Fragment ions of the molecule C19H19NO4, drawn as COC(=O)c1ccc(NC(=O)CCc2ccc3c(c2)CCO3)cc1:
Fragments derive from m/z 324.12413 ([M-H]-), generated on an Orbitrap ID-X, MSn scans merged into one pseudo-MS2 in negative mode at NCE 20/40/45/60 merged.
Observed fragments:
{90.03496, 25}
{91.04281, 999}
{131.03767, 76}
{132.05808, 23}
{135.03251, 715}
{145.06575, 214}
{147.08137, 90}
{150.05579, 589}
{190.05071, 83}
{324.12388, 363}
